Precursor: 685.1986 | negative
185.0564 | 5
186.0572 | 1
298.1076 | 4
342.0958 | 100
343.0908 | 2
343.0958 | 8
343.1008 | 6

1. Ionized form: [2M-H]-
2. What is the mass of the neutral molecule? 343.1031
3. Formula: C16H16F3NO4
4. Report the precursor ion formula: C32H31F6N2O8-
5. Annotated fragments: 342.0958 C16H15F3NO4-
6. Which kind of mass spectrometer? Bruker timsTOF Pro 2
7. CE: 60 eV
8. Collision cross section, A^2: 246.9
